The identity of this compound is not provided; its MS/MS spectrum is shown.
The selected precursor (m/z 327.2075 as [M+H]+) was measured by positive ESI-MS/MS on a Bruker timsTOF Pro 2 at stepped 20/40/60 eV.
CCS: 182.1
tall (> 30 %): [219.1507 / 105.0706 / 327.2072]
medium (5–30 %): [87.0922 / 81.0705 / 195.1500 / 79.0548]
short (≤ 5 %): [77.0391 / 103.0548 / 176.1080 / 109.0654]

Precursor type [M+H]+; M(neutral) = 327.2075 - 1.0073 = 326.2002 Da.
Accurate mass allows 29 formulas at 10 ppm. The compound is C20H26N2O2 (+2.4 ppm, 9 rings plus double bonds).
So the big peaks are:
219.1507 C13H19N2O+, loss of C7H8O
195.1500 C11H19N2O+, loss of C9H8O
105.0706 C8H9+, loss of C12H18N2O2
103.0548 C8H7+, loss of C12H20N2O2
87.0922 C4H11N2+, loss of C16H16O2
81.0705 C6H9+, loss of C14H18N2O2
79.0548 C6H7+, loss of C14H20N2O2
77.0391 C6H5+, loss of C14H22N2O2; phenyl
Substructure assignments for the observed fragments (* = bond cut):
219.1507 *N1CCN(C(=O)Cc2ccccc2C)CC1
195.1500 *N1CCN(C(=O)C2CC=CCC2)CC1
105.0706 *Cc1ccccc1C
103.0548 *Cc1ccccc1C
Best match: C1CN(C(=O)C2CC=CCC2)CCN1C(=O)Cc1ccccc1C [C20H26N2O2]
